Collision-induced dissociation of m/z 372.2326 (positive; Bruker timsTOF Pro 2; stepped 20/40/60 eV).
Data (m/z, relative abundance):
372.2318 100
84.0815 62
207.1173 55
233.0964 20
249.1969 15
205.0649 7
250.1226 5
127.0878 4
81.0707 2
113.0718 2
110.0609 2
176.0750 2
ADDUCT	[M+H]+
NEUTRAL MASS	371.2243
FRAGMENTS	249.1969 C15H25N2O+, 127.0878 C6H11N2O+, 84.0815 C5H10N+
DIAGNOSTIC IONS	84.0815 = tetrahydropyridinium (piperidine type)
FORMULA	C18H33N3O3S
SMILES	C1CC(C2(CNC(=O)N3CCC(N(C)S(=O)(=O)CC)CC3)CCC2)C1
